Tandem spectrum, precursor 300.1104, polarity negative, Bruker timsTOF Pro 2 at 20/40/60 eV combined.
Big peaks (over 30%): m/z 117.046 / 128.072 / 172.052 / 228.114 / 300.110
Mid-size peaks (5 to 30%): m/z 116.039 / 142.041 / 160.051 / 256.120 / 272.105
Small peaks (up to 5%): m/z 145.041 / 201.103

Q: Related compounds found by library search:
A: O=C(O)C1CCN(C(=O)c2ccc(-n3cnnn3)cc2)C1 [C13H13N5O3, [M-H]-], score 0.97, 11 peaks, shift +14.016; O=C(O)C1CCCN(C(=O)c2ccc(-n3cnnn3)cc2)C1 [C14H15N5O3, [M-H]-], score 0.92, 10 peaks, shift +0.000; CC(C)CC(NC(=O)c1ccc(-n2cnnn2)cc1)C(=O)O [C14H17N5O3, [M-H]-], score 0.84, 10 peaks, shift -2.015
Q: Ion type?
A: [M-H]-
Q: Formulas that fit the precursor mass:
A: C14H15N5O3 (+0.6 ppm), C11H21F2NO4S (+5.8 ppm), C14H18ClF2N3 (+6.5 ppm); 32 CHNOPSFCl formulas within 10 ppm
Q: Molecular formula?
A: C14H15N5O3
Q: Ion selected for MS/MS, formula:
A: C14H14N5O3-
Q: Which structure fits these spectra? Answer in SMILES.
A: c1cc(-n2cnnn2)ccc1C(=O)N1CCC(C)(C(=O)O)C1
